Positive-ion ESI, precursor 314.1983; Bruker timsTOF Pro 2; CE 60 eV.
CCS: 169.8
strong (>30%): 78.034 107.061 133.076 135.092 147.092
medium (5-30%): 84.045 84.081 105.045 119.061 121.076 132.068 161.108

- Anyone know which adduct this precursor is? [M+H]+
- Suggest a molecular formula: C17H23N5O
- What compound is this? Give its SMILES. c1c(C)nc(C(C)N2CCCN(c3ccccn3)CC2)nc1O
